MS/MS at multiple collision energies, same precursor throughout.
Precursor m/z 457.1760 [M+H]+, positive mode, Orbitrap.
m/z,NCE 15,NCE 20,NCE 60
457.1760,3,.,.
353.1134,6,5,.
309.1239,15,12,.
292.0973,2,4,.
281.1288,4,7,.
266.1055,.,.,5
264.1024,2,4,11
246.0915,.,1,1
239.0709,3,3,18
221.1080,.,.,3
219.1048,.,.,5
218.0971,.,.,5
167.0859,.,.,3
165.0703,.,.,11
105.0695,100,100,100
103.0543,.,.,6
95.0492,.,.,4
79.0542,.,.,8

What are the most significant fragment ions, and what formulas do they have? 309.1239 C18H17N2O3+; 264.1024 C17H14NO2+; 165.0703 C13H9+; 105.0695 C8H9+
Based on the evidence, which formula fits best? C27H24N2O5
Report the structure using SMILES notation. Cc1noc(-c2ccc(-c3ccc(CC(=O)O)cc3)cc2)c1NC(=O)OC(C)c1ccccc1
